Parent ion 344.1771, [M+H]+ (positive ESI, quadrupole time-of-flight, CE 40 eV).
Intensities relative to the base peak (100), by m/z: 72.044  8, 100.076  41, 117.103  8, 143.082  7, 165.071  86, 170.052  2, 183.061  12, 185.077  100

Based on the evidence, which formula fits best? C19H22FN3O2
Tentative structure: CN(C)C(=O)CCNC(=O)NC(c1ccccc1)c1cccc(F)c1
